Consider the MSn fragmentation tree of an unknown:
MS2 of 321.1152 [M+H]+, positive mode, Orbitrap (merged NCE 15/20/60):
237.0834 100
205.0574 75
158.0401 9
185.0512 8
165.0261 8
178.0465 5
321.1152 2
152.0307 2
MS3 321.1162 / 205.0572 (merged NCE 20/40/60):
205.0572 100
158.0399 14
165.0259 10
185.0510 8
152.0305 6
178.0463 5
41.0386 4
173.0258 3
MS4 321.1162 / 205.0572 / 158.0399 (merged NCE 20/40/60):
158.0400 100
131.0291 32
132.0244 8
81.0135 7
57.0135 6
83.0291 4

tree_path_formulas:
C15H15F2N4O2+, minus C4H8N2O2 gives C11H7F2N2+, minus CH2FN gives C10H5FN+
Suggest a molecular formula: C15H14F2N4O2
Deduced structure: COC1CC(c2nnc(C)o2)N(c2c(F)cc(C#N)cc2F)C1
